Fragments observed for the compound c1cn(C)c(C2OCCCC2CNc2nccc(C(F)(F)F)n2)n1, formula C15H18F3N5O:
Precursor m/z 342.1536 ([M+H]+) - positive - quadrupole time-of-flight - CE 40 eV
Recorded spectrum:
over 30% | 167.1185
5 to 30% | 149.1079, 176.0435
up to 5% | 95.0610, 107.0610, 121.0766, 122.0844, 179.1183
